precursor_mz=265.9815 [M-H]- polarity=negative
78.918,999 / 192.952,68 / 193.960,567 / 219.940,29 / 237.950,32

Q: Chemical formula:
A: C11H10BrNO2
Q: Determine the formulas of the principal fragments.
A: 237.950 C9H5BrNO2-, 193.960 C8H5BrN-, 192.952 C8H4BrN-, 78.918 Br-
Q: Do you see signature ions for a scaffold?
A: 78.918 = bromide
Q: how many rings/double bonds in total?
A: 7
Q: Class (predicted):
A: Organoheterocyclic compounds > Indoles and derivatives
Q: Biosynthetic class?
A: Alkaloids; Tryptophan alkaloids
Q: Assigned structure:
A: c1(Br)ccc2c(C(=O)OCC)c[nH]c2c1
Q: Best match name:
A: ethyl 6-bromo-1H-indole-3-carboxylate
Q: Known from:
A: Iotrochota purpurea
Q: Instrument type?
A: Orbitrap ID-X
Q: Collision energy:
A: 60% (normalized)
